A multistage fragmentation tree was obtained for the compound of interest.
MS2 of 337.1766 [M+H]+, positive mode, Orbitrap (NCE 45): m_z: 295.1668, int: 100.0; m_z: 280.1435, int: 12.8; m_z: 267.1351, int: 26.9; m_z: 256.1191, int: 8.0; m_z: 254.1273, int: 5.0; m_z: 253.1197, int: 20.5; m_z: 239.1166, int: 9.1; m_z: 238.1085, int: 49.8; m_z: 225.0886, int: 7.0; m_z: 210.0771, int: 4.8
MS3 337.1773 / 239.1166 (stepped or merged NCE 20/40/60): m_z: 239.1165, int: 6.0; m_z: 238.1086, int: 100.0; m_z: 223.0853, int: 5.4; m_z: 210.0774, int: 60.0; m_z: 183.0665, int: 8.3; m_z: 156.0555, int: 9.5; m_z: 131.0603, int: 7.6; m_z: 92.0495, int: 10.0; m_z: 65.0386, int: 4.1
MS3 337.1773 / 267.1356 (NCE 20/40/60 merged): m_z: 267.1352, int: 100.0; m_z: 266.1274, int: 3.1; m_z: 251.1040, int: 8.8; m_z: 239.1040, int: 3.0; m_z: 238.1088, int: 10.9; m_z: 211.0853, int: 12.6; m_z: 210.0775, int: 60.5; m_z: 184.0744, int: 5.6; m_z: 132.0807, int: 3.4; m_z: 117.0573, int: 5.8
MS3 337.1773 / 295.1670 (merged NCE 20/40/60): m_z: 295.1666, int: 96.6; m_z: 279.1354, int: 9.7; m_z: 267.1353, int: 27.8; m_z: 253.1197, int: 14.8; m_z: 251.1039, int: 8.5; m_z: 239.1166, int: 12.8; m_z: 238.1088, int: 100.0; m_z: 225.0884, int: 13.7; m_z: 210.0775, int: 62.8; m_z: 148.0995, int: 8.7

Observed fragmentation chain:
C18H21N6O+, minus C5H8NO gives C13H13N5+
C18H21N6O+, minus C4H6O gives C14H15N6+
C18H21N6O+, minus C2H2O gives C16H19N6+
Question: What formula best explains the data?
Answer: C18H20N6O
Question: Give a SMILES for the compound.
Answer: CCn1cnc2c(Nc3ccc(N(C(C)=O)C4CC4)cc3)ncnc21
